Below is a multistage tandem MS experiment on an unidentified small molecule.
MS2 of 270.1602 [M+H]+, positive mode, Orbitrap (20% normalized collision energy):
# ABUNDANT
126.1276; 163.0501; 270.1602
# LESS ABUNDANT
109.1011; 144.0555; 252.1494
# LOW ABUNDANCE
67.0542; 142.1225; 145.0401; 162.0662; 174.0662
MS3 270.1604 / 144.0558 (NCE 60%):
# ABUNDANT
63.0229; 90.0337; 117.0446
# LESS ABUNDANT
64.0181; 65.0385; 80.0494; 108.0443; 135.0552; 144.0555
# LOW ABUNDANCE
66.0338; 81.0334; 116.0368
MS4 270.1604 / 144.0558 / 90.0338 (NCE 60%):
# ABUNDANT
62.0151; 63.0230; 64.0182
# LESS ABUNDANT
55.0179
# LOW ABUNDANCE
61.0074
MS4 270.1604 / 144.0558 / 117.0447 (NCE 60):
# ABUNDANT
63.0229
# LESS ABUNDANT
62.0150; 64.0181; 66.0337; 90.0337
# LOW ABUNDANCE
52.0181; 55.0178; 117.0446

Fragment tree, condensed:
C16H20N3O+, minus C8H14O gives C8H6N3+, minus C2H2N2 gives C6H4N+
C16H20N3O+, minus C8H14O gives C8H6N3+, minus CHN gives C7H5N2+
{"formula": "C16H19N3O", "smiles": "n1cccc2[nH]cc(C(=O)N3CCCC3C3CCC3)c12"}
